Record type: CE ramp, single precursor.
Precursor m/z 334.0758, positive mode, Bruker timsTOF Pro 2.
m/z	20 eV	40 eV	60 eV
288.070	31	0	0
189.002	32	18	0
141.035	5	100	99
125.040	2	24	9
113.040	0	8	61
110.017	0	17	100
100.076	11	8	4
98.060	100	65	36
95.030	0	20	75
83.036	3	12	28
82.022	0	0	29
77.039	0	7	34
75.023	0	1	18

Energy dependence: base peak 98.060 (C5H8NO+) at low CE -> 110.017 (C6H3FO+) at high CE.
Adduct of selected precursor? [M+H]+
Annotate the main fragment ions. 288.070 C12H15FNO4S+, 189.002 C7H6FO3S+, 125.040 C7H6FO+, 113.040 C6H6FO+, 110.017 C6H3FO+, 100.076 C5H10NO+, 98.060 C5H8NO+, 95.030 C6H4F+
What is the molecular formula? C13H16FNO6S
Assigned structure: C1(OC)(C(=O)O)CCN(S(=O)(=O)c2ccc(OC)cc2F)C1
Common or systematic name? 1-(2-fluoro-4-methoxybenzenesulfonyl)-3-methoxypyrrolidine-3-carboxylic acid
